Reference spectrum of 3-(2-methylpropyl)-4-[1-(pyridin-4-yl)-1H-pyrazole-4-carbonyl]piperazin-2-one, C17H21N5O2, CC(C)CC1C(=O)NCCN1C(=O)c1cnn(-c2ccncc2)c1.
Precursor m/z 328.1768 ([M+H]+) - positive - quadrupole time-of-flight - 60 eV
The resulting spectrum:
78.034 6 C5H4N+
79.042 81 C5H5N+
105.045 8
117.045 9
118.053 46
121.040 8 C6H5N2O+
131.061 4
144.056 33 C8H6N3+
145.040 47
145.064 100
172.051 30 C9H6N3O+
174.066 3 C9H8N3O+
CCS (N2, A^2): 186.3
